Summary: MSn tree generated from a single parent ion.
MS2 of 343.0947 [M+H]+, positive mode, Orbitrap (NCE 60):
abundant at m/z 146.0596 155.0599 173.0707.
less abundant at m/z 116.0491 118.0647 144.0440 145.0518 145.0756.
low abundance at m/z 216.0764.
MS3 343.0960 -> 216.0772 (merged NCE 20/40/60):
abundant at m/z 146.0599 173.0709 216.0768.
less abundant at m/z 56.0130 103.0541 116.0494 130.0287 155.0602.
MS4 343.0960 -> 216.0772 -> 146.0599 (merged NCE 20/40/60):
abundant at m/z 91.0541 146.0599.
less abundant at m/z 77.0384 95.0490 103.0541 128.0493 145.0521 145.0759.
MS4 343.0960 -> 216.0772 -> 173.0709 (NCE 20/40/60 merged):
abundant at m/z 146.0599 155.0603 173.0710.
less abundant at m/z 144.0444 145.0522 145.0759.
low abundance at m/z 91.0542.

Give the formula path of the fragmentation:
C17H16ClN4O2+ -(C6H6ClN)-> C11H10N3O2+ -(CHNO)-> C10H9N2O+
Formula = C17H15ClN4O2
Smiles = Cn1nc(CNC(=O)Nc2ccccc2Cl)c2ccccc2c1=O
